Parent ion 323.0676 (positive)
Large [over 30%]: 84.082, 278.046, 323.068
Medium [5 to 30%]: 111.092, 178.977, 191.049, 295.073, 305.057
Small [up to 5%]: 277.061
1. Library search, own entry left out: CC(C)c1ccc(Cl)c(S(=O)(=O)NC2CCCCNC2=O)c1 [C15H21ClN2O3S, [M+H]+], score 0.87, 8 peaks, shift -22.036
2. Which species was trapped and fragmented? [M+H]+
3. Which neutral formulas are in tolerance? C12H13F3N2O3S (+1.3 ppm), C8H12F2N8S2 (+2.7 ppm), C10H18F3O4PS (-3.8 ppm), C7H14ClF3N6OS (+4.0 ppm), C9H13Cl2FN8 (-6.5 ppm); 95 CHNOPSFCl formulas within 10 ppm
4. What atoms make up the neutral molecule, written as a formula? C12H13F3N2O3S
5. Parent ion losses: H2O (water) to 305.057, CO (carbon monoxide) to 295.073, CH3NO (formamide (or NH3 + CO)) to 278.046
6. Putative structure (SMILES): O=C1NCCCCC1NS(=O)(=O)c1ccc(F)c(F)c1F
7. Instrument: Bruker timsTOF Pro 2
8. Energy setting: 20 eV
9. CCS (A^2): 163.5
